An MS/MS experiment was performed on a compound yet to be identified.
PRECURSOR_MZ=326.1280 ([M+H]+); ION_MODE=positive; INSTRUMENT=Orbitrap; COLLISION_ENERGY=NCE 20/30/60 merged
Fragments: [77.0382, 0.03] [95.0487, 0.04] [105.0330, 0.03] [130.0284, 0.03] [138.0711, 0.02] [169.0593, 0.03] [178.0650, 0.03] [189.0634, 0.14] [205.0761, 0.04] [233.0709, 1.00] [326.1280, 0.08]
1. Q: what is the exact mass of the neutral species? 325.1215
2. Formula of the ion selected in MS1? C21H16N3O+
3. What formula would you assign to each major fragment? 233.0709 C15H9N2O+, 205.0761 C14H9N2+, 105.0330 C7H5O+
4. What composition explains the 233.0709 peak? C15H9N2O+
5. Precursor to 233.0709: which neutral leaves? C6H7N
6. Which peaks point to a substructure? 105.0330 = benzoyl, 77.0382 = phenyl
7. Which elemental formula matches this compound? C21H15N3O
8. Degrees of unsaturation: 16
9. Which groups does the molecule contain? amide, nitrile, benzene ring
10. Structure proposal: N#Cc1ccc(C=Nc2ccccc2C(=O)Nc2ccccc2)cc1
